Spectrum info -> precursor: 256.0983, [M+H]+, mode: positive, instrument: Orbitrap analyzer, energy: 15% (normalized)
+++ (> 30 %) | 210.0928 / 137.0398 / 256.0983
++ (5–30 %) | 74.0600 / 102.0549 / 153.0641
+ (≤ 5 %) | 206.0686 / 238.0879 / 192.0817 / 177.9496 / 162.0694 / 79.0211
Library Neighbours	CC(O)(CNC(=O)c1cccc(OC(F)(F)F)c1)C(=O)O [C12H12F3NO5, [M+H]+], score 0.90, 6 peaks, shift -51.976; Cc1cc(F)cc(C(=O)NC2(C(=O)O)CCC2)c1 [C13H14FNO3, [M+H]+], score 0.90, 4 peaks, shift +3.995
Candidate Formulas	C12H14FNO4 (+1.3 ppm), C6H18N5O2PS (-3.4 ppm), C7H18ClN5OS (-4.1 ppm); 10 CHNOPSFCl formulas within 5 ppm
Formula	C12H14FNO4
Smiles	Cc1ccc(F)c(C(=O)NCC(C)(O)C(=O)O)c1
